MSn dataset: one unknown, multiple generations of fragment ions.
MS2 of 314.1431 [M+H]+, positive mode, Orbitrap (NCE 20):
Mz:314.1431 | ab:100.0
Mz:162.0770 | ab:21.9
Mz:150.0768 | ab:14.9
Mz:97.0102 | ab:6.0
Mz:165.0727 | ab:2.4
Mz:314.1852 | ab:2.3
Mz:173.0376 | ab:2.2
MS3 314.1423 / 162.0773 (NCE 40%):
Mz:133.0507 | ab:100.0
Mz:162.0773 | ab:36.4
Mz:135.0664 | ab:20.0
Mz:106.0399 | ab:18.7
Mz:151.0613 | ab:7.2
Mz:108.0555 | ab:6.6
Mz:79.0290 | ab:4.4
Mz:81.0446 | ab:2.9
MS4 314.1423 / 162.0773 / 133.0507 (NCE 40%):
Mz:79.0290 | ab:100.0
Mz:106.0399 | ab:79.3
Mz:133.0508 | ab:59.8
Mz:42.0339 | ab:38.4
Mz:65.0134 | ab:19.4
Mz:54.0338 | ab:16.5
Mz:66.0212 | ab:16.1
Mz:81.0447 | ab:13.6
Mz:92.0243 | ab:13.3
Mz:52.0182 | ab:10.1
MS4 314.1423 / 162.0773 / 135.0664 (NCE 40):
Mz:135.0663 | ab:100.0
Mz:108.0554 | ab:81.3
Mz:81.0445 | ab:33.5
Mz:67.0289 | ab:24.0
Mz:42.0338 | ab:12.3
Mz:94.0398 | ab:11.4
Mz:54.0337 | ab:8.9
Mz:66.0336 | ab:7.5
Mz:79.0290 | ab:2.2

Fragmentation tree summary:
C16H20N5S+, minus C9H12S gives C7H8N5+, minus CH3N gives C6H5N4+
C16H20N5S+, minus C9H12S gives C7H8N5+, minus CHN gives C6H7N4+
1. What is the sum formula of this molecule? C16H19N5S
2. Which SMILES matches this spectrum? Cn1cnc2c(NCC3(c4ccsc4)CCCC3)ncnc21
